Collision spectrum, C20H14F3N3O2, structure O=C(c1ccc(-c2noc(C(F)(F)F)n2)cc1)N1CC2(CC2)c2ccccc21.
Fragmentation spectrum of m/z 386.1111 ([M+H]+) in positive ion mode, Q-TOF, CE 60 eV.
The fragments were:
68.9956|10 <CF3+> / 75.0233|10 <C6H3+> / 90.0344|41 / 116.0374|76 <C7H4N2+> / 118.0293|8 <C7H4NO+> / 127.0294|10 <C8H3N2+> / 130.0657|8 / 135.0359|20 / 144.0327|100 / 144.0818|11 / 158.0220|11 / 163.0307|21 / 165.0265|19 / 193.0213|16 <C9H3F2N2O+> / 213.0282|14 <C9H4F3N2O+> / 241.0246|71
Ion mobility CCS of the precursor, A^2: 190.8
